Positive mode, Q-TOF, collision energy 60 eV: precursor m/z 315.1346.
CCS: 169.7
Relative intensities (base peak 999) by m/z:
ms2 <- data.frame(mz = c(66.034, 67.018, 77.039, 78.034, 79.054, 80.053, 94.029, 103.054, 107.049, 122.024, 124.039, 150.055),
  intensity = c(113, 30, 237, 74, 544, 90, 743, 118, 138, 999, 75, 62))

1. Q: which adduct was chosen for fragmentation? [M+H]+
2. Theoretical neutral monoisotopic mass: 314.1267
3. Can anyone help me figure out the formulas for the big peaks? 122.024 C6H4NO2+; 94.029 C5H4NO+; 79.054 C6H7+
4. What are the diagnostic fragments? 77.039 = phenyl
5. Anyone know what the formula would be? C17H18N2O4
6. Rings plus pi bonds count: 10
7. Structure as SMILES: CCOc1ncccc1C(=O)NC(CC(=O)O)c1ccccc1
